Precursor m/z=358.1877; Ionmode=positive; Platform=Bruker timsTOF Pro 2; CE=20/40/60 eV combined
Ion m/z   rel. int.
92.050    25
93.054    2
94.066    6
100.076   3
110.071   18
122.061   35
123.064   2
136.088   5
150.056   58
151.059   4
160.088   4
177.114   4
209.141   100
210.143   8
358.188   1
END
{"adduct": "[M+H]+", "formula": "C18H23N5O3", "groups": "amide, methoxy, pyridine, pyrrolidine", "smiles": "C1C(OC)CN(C(=O)Cn2cccc(C)c2=O)C1c1nc(C2CC2)n[nH]1"}
